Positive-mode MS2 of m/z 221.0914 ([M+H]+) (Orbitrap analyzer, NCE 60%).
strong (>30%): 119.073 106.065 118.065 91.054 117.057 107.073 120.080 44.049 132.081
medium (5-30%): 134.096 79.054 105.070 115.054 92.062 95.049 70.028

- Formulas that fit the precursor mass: C9H14F2N2S (-2.1 ppm), C11H12N2O3 (-3.0 ppm), C11H15ClF2 (+4.9 ppm); 5 CHNOPSFCl formulas within 5 ppm
- From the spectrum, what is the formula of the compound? C11H12N2O3
- Exercise: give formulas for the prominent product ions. 120.080 C8H10N+, 119.073 C8H9N+, 118.065 C8H8N+, 117.057 C8H7N+, 107.073 C7H9N+, 106.065 C7H8N+, 91.054 C7H7+, 44.049 C2H6N+
- Which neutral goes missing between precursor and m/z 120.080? C3H3NO3
- Assigned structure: Cc1cc(C(=O)O)ccc1N1CCNC1=O
